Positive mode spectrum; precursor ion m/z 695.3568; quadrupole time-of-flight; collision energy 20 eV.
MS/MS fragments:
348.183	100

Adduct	[2M+H]+
Formula	C20H21N5O
Precursor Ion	C40H43N10O2+
Fragments	348.183 C20H22N5O+
